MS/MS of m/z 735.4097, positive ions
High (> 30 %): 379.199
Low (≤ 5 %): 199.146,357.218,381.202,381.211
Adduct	[2M+Na]+
Neutral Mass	356.2100
Formula	C21H28N2O3
Fragments	379.199 C21H28N2NaO3+
Rdbe	9
Smiles	c1c(CC(=O)N2CCC(C3OCCC3C(N)=O)CC2)ccc2c1CCC2
Instrument	Bruker timsTOF Pro 2
Collision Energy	60 eV
Ccs	261.2
